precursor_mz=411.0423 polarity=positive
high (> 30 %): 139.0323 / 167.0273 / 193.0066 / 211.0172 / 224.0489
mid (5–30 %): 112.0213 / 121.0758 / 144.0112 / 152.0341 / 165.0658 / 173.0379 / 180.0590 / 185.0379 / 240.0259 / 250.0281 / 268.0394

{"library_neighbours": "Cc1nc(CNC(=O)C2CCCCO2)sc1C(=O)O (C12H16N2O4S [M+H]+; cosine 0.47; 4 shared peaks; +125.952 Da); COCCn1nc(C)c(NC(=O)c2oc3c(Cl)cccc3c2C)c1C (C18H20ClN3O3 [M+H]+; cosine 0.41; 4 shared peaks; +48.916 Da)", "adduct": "[M+H]+", "formula": "C15H14N4O6S2", "class": "Beta lactams", "groups": "carboxylic acid; amide; lactam; thioether; thiazole", "smiles": "Nc1nc(C(=CCC(=O)O)C(=O)NC2C(=O)N3C(C(=O)O)=CCSC23)cs1", "name": "ceftibuten", "instrument": "Orbitrap ID-X", "collision_energy": "NCE 30"}
